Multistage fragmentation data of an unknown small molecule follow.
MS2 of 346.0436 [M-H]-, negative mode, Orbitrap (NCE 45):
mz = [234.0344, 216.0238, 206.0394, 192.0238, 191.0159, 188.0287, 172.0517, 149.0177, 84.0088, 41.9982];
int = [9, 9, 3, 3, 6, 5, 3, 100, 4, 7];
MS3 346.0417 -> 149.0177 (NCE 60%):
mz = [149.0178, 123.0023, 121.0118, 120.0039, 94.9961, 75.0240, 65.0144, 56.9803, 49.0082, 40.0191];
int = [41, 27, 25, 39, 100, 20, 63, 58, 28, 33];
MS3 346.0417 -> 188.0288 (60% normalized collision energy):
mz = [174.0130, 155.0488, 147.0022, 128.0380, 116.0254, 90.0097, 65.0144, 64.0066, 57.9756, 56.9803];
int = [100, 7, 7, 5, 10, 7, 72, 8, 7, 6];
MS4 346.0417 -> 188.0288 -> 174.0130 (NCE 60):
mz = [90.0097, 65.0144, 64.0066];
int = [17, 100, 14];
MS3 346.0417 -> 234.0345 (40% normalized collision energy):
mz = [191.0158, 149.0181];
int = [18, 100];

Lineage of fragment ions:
C16H13ClN3O2S- -(C9H8ClNO2)-> C7H5N2S-
C16H13ClN3O2S- -(C7H7ClO2)-> C9H6N3S- -(CH2)-> C8H4N3S-
C16H13ClN3O2S- -(C6H5Cl)-> C10H8N3O2S-
1. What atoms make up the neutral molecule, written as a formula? C16H14ClN3O2S
2. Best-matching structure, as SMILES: c1(-c2[nH]ncc2C(=O)NCC(O)c2cccc(Cl)c2)ccsc1
